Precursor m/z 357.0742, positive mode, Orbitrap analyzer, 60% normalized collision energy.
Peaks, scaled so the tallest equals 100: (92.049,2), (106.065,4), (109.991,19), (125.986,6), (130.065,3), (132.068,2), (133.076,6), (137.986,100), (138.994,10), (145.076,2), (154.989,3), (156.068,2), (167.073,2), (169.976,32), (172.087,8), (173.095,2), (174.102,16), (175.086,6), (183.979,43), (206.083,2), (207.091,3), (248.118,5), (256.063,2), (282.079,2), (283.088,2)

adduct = [M+H]+
neutral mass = 356.0676
formula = C17H13ClN4O3
groups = amide, nitro, benzene ring, pyrazole, aryl chloride
smiles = Cc1cc(NC(=O)c2cc([N+](=O)[O-])ccc2Cl)n(-c2ccccc2)n1
